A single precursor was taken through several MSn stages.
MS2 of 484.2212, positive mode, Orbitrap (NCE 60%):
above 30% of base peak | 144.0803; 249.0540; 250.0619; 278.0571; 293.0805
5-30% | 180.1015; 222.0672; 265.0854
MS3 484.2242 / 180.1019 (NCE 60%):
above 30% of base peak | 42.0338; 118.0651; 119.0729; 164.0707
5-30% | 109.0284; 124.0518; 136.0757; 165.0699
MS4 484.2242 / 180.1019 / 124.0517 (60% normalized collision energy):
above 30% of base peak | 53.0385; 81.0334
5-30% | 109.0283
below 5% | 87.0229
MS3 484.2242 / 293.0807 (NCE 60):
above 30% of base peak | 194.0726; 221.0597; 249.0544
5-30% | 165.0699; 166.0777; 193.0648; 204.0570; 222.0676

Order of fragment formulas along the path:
C29H30N3O4+, minus C19H16N2O2 gives C10H14NO2+, minus C3H6N gives C7H8O2+
C29H30N3O4+, minus C11H17N3 gives C18H13O4+
Ion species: [M+H]+. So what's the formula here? C29H29N3O4. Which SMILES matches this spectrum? COc1ccc(C2C(C(=O)NCCc3c[nH]c4ccccc34)c3ccccc3C(=O)N2C)cc1OC.
